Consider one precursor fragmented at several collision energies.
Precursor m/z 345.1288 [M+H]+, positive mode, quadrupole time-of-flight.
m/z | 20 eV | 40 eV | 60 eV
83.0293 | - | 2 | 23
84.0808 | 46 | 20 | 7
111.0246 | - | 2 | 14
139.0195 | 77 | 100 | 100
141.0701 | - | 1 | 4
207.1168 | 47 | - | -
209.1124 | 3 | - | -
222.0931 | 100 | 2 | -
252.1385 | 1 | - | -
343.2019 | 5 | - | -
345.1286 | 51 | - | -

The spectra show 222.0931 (C12H13FNO2+) as the strongest signal at low energy, with 139.0195 (C7H4FO2+) taking its place at high energy.
{"formula": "C15H21FN2O4S", "smiles": "CCS(=O)(=O)N(C)C1CCN(C(=O)c2ccc(O)cc2F)CC1", "name": "N-[1-(2-fluoro-4-hydroxybenzoyl)piperidin-4-yl]-N-methylethane-1-sulfonamide"}
